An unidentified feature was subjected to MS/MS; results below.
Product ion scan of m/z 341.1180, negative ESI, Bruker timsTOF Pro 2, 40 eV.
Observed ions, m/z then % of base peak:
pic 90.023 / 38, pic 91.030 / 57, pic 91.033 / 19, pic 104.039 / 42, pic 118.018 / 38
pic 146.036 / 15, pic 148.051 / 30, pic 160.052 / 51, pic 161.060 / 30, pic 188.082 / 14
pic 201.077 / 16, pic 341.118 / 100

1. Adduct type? [M-H]-
2. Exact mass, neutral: 342.1247
3. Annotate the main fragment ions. 201.077 C10H9N4O-; 188.082 C10H10N3O-; 160.052 C8H6N3O-; 148.051 C7H6N3O-; 146.036 C7H4N3O-; 104.039 C6H4N2-; 91.030 C5H3N2-; 90.023 C5H2N2-
4. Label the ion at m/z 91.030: C5H3N2-
5. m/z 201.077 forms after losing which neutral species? C8H9Cl
6. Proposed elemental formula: C18H19ClN4O
7. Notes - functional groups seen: amide; tertiary amine; nitrile; benzene ring; aryl chloride
8. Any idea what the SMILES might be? N#Cc1c[nH]c(C(=O)N2CCCN(Cc3ccc(Cl)cc3)CC2)c1
9. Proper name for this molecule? 5-{4-[(4-chlorophenyl)methyl]-1,4-diazepane-1-carbonyl}-1H-pyrrole-3-carbonitrile
